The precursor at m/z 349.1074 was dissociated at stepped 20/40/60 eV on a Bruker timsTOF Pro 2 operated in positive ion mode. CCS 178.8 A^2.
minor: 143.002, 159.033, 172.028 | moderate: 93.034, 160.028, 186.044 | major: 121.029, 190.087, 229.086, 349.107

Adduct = [M+H]+
Formula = C16H17ClN4O3
Smiles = COc1ncc(Cl)c(N2CCN(C(=O)c3ccc(O)cc3)CC2)n1
